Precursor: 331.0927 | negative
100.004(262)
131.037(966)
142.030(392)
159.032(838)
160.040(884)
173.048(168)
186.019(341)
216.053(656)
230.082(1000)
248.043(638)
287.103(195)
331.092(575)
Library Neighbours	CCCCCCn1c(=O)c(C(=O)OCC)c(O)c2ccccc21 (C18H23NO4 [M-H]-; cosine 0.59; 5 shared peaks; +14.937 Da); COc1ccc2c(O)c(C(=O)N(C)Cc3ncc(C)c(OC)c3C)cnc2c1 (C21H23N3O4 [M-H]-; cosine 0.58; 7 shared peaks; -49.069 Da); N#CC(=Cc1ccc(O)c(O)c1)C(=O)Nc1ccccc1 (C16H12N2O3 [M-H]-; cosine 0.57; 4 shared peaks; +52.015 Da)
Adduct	[M-H]-
Candidate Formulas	C10H17FN8S2 (-0.6 ppm), C11H16F4N2O5 (+1.3 ppm), C16H16N2O6 (-2.6 ppm), C15H19F2O4P (+3.2 ppm), C8H18ClFN6O5 (-3.5 ppm); 37 CHNOPSFCl formulas within 5 ppm
Formula	C16H16N2O6
Fragments	230.082 C13H12NO3-; 160.040 C9H6NO2-; 131.037 C8H5NO-
Smiles	O=C(O)CNC(=O)c1c(O)c2ccccc2n(OCC2CC2)c1=O
Name	Desidustat
Instrument	Orbitrap ID-X, MSn scans merged into one pseudo-MS2
Collision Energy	merged NCE 15/20/40/60
